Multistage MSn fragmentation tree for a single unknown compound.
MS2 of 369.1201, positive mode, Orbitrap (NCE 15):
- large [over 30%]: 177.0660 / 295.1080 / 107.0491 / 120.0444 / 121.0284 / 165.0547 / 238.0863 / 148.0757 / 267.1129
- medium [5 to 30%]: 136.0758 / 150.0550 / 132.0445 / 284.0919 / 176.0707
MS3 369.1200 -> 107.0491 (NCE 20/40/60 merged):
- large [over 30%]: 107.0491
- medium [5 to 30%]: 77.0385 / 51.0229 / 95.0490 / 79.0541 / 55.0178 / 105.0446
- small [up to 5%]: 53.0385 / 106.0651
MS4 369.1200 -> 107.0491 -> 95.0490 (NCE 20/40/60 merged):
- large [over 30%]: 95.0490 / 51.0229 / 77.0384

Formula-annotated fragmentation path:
C18H17N4O5+ -(C11H10N4O4)-> C7H7O+ -(C)-> C6H7O+
Adduct	[M+H]+
Formula	C18H16N4O5
Smiles	O=C(Cn1nnc2ccccc2c1=O)NC(Cc1ccc(O)cc1)C(=O)O
